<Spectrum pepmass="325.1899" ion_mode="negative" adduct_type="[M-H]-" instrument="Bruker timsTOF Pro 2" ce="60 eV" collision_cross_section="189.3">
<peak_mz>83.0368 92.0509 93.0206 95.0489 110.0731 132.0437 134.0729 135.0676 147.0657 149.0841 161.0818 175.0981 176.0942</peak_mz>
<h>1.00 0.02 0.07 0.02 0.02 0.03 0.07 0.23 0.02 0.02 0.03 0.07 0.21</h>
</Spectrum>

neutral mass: 326.1967
formula: C16H22N8
rdbe: 10
groups: aniline nitrogen, pyrimidine
smiles: CCCc1cc(NC2CCc3nc(CC)nn3C2)n2ncnc2n1
